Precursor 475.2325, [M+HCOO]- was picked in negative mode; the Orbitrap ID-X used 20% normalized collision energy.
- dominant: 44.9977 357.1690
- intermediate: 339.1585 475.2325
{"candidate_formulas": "C15H36Cl2N8O2 (+1.1 ppm), C18H39O9P (+2.6 ppm), C25H34O6 (-2.9 ppm); 50 CHNOPSFCl formulas within 5 ppm", "formula": "C25H34O6", "fragments": "357.1690 C21H25O5-, 339.1585 C21H23O4-, 44.9977 CHO2-", "groups": "ketone; alcohol; steroid-type tetracycle", "name": "budesonide", "smiles": "CCCC1OC2CC3C4CCC5=CC(=O)C=CC5(C)C4C(O)CC3(C)C2(C(=O)CO)O1"}
